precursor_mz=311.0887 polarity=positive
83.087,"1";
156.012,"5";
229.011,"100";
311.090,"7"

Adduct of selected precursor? [M+H]+
Formulas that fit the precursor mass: C7H15F4N4O3P (-1.2 ppm), C14H18N2O2S2 (+1.5 ppm), C19H15FOS (-4.3 ppm), C9H18F4N2OS2 (+5.7 ppm), C8H15ClN6O5 (+7.0 ppm); 65 CHNOPSFCl formulas within 10 ppm
Write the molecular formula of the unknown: C14H18N2O2S2
Chemical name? 3-[(cyclohexylsulfanyl)methyl]-2H-1lambda6,2,4-benzothiadiazine-1,1-dione
Report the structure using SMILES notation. O=S1(=O)NC(CSC2CCCCC2)=Nc2ccccc21
Instrument: Bruker timsTOF Pro 2
Collision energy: 20 eV
Collision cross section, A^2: 172.1
